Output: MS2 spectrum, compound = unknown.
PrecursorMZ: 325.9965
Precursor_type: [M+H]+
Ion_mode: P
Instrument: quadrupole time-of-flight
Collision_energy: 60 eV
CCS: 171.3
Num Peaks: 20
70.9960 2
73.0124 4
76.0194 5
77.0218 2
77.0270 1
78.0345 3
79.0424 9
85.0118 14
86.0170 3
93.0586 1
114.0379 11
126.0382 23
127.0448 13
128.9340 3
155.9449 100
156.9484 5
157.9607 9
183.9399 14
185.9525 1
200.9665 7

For [M+H]+ the neutral molecule weighs 325.9965 - 1.0073 = 324.9892.
Allowing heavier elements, C12H12BrN3OS fits at +2.4 ppm (RDBE 8).
Can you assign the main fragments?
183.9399 C6H3BrNO+, loss of C6H10N2S
155.9449 C5H3BrN+, loss of C7H10N2OS
127.0448 C6H9NS+, loss of C6H4BrN2O
126.0382 C6H8NS+, loss of C6H5BrN2O
114.0379 C5H8NS+, loss of C7H5BrN2O
Assign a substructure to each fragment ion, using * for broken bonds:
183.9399 *C(=O)c1cncc(Br)c1
155.9449 *c1cncc(Br)c1
127.0448 *Cc1sc(C)nc1C
126.0382 *Cc1sc(C)nc1C
Record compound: 5-bromo-N-[(2,4-dimethyl-1,3-thiazol-5-yl)methyl]pyridine-3-carboxamide [C12H12BrN3OS] Cc1nc(C)c(CNC(=O)c2cncc(Br)c2)s1
